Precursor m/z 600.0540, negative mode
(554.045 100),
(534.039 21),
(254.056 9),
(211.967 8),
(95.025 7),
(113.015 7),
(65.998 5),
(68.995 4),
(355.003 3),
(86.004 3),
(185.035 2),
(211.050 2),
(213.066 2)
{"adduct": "[M+HCOO]-", "candidate_formulas": "C22H17Cl2F6N3O3 (+1.2 ppm), C13H22Cl2F2N9O5PS (+1.9 ppm), C15H28Cl2F4N3O4PS2 (-2.5 ppm), C18H24Cl2F4N3O4PS (+3.5 ppm); 355 CHNOPSFCl formulas within 5 ppm", "formula": "C22H17Cl2F6N3O3", "class": "Benzene and substituted derivatives / Benzoic acids and derivatives", "groups": "amide, benzene ring, trifluoromethyl, aryl chloride", "smiles": "Cc1cc(C2=NOC(c3cc(Cl)cc(Cl)c3)(C(F)(F)F)C2)ccc1C(=O)NCC(=O)NCC(F)(F)F", "name": "Fluralaner", "instrument": "Orbitrap ID-X", "collision_energy": "NCE 15/20/60 merged"}
